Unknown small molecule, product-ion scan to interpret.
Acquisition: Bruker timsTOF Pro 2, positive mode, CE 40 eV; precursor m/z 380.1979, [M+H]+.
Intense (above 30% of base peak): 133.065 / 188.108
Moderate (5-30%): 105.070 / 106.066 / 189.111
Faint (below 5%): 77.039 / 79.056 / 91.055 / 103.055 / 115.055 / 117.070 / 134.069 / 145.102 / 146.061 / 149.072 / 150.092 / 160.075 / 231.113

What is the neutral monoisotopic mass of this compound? 379.1896. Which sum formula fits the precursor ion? C22H26N3O3+. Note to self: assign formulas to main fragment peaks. 188.108 C12H14NO+, 149.072 C8H9N2O+, 133.065 C9H9O+, 106.066 C7H8N+, 105.070 C8H9+. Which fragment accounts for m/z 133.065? C9H9O+. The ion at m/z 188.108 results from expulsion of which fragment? C10H12N2O2. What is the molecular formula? C22H25N3O3. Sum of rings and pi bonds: 12. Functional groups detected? amide, alcohol, urea, benzene ring. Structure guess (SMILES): OC1Cc2ccccc2C1NC(=O)NCc1cccc(NC(=O)C2CCC2)c1. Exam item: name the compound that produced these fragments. N-[3-({[(2-hydroxy-2,3-dihydro-1H-inden-1-yl)carbamoyl]amino}methyl)phenyl]cyclobutanecarboxamide.
